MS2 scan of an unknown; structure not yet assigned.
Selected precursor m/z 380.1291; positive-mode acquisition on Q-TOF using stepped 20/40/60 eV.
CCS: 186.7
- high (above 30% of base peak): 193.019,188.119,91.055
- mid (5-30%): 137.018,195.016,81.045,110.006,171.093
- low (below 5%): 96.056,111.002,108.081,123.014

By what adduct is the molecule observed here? [M+H]+
Deduce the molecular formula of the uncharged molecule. C18H17N7OS
Which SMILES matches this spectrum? [nH]1cc(NC(=O)N(Cc2ccccc2)Cc2cc[nH]n2)c(-c2nccs2)n1
Name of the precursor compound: 1-benzyl-1-[(1H-pyrazol-3-yl)methyl]-3-[3-(1,3-thiazol-2-yl)-1H-pyrazol-4-yl]urea
